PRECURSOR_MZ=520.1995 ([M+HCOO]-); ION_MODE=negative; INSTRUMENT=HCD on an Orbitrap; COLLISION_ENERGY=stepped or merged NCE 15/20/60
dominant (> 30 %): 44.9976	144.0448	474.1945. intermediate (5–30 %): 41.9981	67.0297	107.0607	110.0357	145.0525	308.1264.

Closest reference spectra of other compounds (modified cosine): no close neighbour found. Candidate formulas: C16H32F3N7O2S2 (+0.4 ppm), C26H26FN5O3 (-1.4 ppm), C22H35Cl2N3O4 (+1.8 ppm), C23H32F3NO4S (+1.9 ppm), C21H35ClN3O5P (+2.1 ppm); 98 CHNOPSFCl formulas within 5 ppm. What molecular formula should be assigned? C26H26FN5O3. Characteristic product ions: 41.9981 = cyanate. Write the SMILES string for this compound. COc1ccc2[nH]cc(CCNC(=O)c3cc4n(n3)CCCN(Cc3ccc(F)cc3)C4=O)c2c1.
